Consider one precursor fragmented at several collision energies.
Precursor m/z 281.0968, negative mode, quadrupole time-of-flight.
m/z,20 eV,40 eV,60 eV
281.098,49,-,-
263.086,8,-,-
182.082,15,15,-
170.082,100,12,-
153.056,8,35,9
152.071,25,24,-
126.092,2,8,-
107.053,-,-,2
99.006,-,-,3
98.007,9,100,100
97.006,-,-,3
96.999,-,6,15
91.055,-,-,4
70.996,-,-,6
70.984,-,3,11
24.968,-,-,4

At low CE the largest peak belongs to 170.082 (C8H12NO3-); by high CE, 98.007 (C4H4NS-) is largest.
Name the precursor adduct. [M-H]-
Assigned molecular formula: C13H18N2O3S
Translate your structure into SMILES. C(=O)(NCCc1nccs1)C1CCC(C(=O)O)CC1
